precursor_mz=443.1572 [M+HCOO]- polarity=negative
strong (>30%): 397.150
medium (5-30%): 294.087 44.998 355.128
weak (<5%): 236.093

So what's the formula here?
C20H22N4O5
Determine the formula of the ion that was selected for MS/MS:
C21H23N4O7-
Major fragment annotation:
397.150 C20H21N4O5-; 294.087 C16H12N3O3-; 44.998 CHO2-
State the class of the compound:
Depsides and depsidones
Report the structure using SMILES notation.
CN(C)C(=O)COC(=O)Cc1ccc(OC(=O)c2ccc(N=C(N)N)cc2)cc1
Compound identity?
Camostat Mesilate
Instrument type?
Orbitrap ID-X
Collision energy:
NCE 15
